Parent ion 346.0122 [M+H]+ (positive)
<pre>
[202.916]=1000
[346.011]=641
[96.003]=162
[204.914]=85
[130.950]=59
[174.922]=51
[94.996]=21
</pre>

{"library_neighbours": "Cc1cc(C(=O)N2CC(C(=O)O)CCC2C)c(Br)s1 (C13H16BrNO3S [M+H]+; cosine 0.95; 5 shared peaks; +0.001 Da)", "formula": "C13H16BrNO3S", "precursor_ion": "C13H17BrNO3S+", "smiles": "Cc1sc(C(=O)N2CCOCC23CCOC3)cc1Br", "name": "6-(4-bromo-5-methylthiophene-2-carbonyl)-2,9-dioxa-6-azaspiro[4.5]decane", "instrument": "Bruker timsTOF Pro 2", "collision_energy": "stepped 20/40/60 eV", "ccs": "168.0"}
